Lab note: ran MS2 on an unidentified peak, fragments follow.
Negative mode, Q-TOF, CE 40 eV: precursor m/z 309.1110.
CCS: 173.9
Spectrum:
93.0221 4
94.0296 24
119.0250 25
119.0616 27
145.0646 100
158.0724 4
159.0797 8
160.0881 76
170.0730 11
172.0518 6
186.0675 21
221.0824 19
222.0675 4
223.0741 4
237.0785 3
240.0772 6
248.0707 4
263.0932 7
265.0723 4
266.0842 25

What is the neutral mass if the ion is [M-H]-? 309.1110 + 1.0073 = 310.1183 Da.
Candidates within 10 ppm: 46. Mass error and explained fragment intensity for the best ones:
C15H14N6O2 +1.5 ppm, 100%
C10H17F3N6S -1.5 ppm, 92%
C12H15FN6O3 -2.2 ppm, 99%
C13H19N4O3P -3.9 ppm, 92%
C14H18N2O6 +5.8 ppm, 90%
We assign C15H14N6O2, which fits the MS/MS peaks best (+1.5 ppm; RDBE = 12).
How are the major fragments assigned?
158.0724 C9H8N3-, loss of C6H5N3O2
119.0250 C6H3N2O-, loss of C9H10N4O
94.0296 C5H4NO-, loss of C10H9N5O
Structural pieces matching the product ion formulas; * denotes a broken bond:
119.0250 *NC(=O)c1cccnc1*
94.0296 *c1cccnc1O
Best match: Cc1ccc(NC(=O)c2cccnc2O)cc1-n1nnnc1C [C15H14N6O2]
